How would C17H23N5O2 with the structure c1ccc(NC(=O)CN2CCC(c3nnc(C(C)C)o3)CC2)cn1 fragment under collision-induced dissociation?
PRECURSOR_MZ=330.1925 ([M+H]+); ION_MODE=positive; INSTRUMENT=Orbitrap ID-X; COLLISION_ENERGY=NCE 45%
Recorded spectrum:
208.1445	100
96.0807	97
165.1023	11
196.1443	3
139.0866	3
107.0603	2
